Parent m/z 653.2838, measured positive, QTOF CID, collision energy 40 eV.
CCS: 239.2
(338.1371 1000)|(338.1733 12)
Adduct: [2M+Na]+
Formula: C18H21NO4
Fragments: 338.1371 C18H21NNaO4+
